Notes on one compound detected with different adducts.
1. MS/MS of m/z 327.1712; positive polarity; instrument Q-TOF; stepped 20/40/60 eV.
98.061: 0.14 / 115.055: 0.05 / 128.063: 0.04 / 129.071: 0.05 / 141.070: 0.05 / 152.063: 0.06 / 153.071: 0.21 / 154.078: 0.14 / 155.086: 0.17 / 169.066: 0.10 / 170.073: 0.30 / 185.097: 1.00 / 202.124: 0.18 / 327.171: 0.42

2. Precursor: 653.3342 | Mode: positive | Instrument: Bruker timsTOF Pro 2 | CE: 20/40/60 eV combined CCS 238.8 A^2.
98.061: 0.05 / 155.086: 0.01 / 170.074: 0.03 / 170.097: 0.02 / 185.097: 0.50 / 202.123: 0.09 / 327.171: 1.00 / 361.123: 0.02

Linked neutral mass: 326.1639 from 327.1712 as [M+H]+; 326.1635 from 653.3342 as [2M+H]+
{"formula": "C19H22N2O3", "fragments": "from the [M+H]+ precursor, 202.124 C13H16NO+; 185.097 C13H13O+; 170.073 C12H10O+; 155.086 C12H11+; 153.071 C12H9+", "smiles": "COc1ccc2ccccc2c1CCNC(=O)C1CCCC(=O)N1", "name": "(2R)-N-[2-(2-methoxynaphthalen-1-yl)ethyl]-6-oxopiperidine-2-carboxamide"}
